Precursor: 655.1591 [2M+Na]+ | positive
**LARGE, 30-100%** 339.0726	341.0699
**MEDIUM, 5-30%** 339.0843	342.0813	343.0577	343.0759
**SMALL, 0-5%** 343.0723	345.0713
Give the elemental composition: C13H18Cl2N4O. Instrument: Bruker timsTOF Pro 2. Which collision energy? 20 eV. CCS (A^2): 250.7.
